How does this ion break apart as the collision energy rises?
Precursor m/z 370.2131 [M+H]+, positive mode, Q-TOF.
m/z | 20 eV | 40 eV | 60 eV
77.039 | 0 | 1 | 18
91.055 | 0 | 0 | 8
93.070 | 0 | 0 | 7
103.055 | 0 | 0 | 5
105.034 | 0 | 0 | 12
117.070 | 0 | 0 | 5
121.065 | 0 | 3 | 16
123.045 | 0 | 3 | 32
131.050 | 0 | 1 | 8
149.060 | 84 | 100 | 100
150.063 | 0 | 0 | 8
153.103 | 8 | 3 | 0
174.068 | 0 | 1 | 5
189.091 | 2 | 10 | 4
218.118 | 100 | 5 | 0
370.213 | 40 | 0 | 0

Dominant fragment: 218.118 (C13H16NO2+) at low energy, 149.060 (C9H9O2+) at high energy.
What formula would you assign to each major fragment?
218.118 C13H16NO2+; 149.060 C9H9O2+; 123.045 C7H7O2+; 121.065 C8H9O+; 105.034 C7H5O+; 77.039 C6H5+
Neutral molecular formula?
C21H27N3O3
Structure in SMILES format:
CN(C)Cc1cc(OC2CCN(Cc3ccc4c(c3)OCCO4)C2)ccn1
Common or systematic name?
{[4-({1-[(2,3-dihydro-1,4-benzodioxin-6-yl)methyl]pyrrolidin-3-yl}oxy)pyridin-2-yl]methyl}dimethylamine
